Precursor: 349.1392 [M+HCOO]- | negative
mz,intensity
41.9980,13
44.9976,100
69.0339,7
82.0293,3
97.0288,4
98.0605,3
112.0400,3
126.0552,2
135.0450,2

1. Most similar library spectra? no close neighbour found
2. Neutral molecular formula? C16H20N2O4
3. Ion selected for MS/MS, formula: C17H21N2O6-
4. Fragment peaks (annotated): 112.0400 C5H6NO2-, 97.0288 C5H5O2-, 69.0339 C4H5O-, 41.9980 CNO-
5. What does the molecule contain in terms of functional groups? amide; alcohol; furan
6. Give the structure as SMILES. N(CC1(O)CCCc2occc21)C(=O)Cc1c(C)noc1C
7. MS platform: Orbitrap ID-X
8. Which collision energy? 60% (normalized)
